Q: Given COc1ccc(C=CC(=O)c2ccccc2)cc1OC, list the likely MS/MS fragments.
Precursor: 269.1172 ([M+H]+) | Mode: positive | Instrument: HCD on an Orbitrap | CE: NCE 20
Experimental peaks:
{"peakList": [[91.0540, 40, "C7H7+"], [105.0333, 249, "C7H5O+"], [131.0489, 131, "C9H7O+"], [191.0700, 126, "C11H11O3+"], [251.1063, 21, "C17H15O2+"], [269.1169, 999, "C17H17O3+"]]}
